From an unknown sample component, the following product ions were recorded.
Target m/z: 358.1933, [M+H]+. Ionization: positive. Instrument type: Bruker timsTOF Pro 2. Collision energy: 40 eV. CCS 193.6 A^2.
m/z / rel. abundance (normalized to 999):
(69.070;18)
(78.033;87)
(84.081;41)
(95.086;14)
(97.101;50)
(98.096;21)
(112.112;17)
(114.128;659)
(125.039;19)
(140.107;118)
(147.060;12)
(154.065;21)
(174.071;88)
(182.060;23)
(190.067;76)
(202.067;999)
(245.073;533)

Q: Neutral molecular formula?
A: C20H24FN3O2
Q: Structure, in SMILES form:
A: CC1CCCN(C(=O)NCc2ccc(Oc3cccnc3)c(F)c2)CC1
